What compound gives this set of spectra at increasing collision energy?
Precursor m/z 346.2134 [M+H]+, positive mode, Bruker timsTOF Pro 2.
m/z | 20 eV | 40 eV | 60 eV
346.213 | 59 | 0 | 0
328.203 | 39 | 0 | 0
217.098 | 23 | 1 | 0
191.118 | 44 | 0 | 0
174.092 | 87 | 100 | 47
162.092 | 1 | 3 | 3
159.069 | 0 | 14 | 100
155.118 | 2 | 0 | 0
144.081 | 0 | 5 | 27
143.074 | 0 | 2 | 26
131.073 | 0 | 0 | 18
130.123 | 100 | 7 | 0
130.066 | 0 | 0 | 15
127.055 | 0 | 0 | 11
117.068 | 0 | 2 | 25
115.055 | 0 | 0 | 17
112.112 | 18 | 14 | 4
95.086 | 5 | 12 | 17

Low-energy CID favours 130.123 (C7H16NO+), whereas high-energy CID favours 159.069 (C10H9NO+).
Which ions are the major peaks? 328.203 C19H26N3O2+, 217.098 C12H13N2O2+, 191.118 C11H15N2O+, 174.092 C11H12NO+, 159.069 C10H9NO+, 144.081 C10H10N+, 143.074 C10H9N+, 131.073 C9H9N+. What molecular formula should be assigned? C19H27N3O3. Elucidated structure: C1CCCC(O)C1CNC(=O)NCCc1c[nH]c2cccc(OC)c12.
